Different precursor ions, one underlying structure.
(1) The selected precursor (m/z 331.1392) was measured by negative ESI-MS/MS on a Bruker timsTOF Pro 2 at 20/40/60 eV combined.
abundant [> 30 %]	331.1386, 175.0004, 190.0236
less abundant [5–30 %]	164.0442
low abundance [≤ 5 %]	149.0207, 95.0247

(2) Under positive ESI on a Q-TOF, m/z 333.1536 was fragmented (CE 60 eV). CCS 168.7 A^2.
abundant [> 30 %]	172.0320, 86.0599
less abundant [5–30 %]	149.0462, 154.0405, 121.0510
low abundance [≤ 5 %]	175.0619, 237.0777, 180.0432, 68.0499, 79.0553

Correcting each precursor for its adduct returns 332.1465 from 331.1392 as [M-H]-; 332.1463 from 333.1536 as [M+H]+.
Which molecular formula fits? C14H19F3N4O2
Which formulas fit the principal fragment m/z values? from the [M-H]- precursor, 190.0236 C6H3F3N3O-, 164.0442 C5H5F3N3-
Assigned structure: C(F)(F)(F)c1nn(C)cc1NC(=O)N1CCOCC1CC1CC1
Compound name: 3-(cyclopropylmethyl)-N-[1-methyl-3-(trifluoromethyl)-1H-pyrazol-4-yl]morpholine-4-carboxamide
